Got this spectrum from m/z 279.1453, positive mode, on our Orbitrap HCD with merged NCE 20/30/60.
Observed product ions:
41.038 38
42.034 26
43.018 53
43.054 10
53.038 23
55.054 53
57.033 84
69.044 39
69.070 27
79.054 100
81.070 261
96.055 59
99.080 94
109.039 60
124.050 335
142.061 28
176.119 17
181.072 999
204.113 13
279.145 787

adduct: [M+H]+
formula: C13H18N4O3
smiles: Cn1c(=O)c2c(ncn2CC2CCCOC2)n(C)c1=O
